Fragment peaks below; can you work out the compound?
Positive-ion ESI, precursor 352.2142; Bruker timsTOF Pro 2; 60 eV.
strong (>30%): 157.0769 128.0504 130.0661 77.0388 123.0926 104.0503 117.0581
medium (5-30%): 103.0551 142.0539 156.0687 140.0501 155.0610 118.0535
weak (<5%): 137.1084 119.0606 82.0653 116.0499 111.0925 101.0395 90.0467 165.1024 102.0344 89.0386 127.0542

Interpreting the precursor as [M+H]+ gives M = 352.2142 - 1.0073, i.e. 351.2069 Da.
Exam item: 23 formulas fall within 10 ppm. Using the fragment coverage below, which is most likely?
C17H26FN5O2 -0.4 ppm, 95%
C18H30N3O2P -1.8 ppm, 95%
C20H25N5O +2.9 ppm, 100%
C17H29N5OS -6.7 ppm, 95%
Fragment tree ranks C20H25N5O first (+2.9 ppm, RDBE 11).
Product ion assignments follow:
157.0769 C10H9N2+, loss of C10H17N3O
128.0504 C9H6N+, loss of C11H20N4O
123.0926 C7H11N2+, loss of C13H15N3O
104.0503 C7H6N+, loss of C13H20N4O
77.0388 C6H5+, loss of C14H21N5O; phenyl
Taken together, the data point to Cc1nn(C)c(C)c1CCC(=O)N(C)Cc1cnn(-c2ccccc2)c1 (C20H25N5O).
